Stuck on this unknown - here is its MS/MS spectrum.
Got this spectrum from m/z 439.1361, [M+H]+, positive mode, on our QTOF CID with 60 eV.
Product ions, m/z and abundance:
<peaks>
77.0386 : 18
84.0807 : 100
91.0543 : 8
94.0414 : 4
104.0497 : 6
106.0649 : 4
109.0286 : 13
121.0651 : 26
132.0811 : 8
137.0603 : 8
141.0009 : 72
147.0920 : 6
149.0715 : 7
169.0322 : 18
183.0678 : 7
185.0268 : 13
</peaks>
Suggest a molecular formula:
C20H26N2O5S2
Structure, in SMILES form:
O=S(=O)(c1ccc(C)c(NS(=O)(=O)c2ccc(OCC)cc2)c1)N1CCCCC1
